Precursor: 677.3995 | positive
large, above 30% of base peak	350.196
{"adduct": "[2M+Na]+", "formula": "C18H25N5O", "instrument": "Bruker timsTOF Pro 2", "collision_energy": "20 eV", "ccs": "263.6"}
